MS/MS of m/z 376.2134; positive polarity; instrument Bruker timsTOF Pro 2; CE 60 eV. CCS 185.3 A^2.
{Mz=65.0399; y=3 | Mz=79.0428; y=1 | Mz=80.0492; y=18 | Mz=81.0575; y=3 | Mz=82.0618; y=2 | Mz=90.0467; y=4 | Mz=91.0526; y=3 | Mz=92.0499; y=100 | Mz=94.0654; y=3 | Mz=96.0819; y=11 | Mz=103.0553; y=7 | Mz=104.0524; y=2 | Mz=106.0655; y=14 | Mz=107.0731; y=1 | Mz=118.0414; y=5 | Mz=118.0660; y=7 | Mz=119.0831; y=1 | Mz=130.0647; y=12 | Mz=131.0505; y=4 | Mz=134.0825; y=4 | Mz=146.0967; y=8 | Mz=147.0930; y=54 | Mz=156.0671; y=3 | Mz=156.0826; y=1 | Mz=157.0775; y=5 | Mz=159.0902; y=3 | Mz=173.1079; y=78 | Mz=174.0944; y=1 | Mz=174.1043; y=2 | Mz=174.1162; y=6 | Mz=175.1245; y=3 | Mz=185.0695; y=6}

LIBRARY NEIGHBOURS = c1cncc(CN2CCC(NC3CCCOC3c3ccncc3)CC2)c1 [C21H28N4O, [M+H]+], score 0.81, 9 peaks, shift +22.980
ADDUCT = [M+H]+
NEUTRAL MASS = 375.2059
CANDIDATE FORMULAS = C14H27ClFN9 (-0.2 ppm), C22H25N5O (+0.6 ppm), C13H31ClFN5O4 (+3.4 ppm), C16H27F2N5O3 (-5.5 ppm), C12H28F3N7OS (+8.8 ppm); 44 CHNOPSFCl formulas within 10 ppm
FORMULA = C22H25N5O
PRECURSOR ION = C22H26N5O+
SMILES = O=C(NC1CCN(Cc2ccncc2)CC1)c1ccc(Cn2ccnc2)cc1
